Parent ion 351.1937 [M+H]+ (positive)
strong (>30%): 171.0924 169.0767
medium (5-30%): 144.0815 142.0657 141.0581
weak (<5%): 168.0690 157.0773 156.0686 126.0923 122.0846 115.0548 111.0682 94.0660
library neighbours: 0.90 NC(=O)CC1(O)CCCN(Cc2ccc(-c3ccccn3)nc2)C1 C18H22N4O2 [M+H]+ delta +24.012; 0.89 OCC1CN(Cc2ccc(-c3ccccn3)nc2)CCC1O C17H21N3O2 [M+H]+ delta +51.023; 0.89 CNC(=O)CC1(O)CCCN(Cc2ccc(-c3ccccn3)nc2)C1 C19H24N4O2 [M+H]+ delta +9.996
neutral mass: 350.1855
candidate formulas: C17H31ClO5 (+1.2 ppm), C18H26F4O2 (-1.3 ppm), C19H22N6O (+2.6 ppm), C15H28ClFN4O2 (-5.9 ppm); 40 CHNOPSFCl formulas within 10 ppm
formula: C19H22N6O
fragments: 171.0924 C11H11N2+, 169.0767 C11H9N2+, 157.0773 C10H9N2+
smiles: COC1CN(Cc2ccc(-c3ccccn3)nc2)CC1c1cn(C)nn1
instrument: Bruker timsTOF Pro 2
collision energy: 40 eV
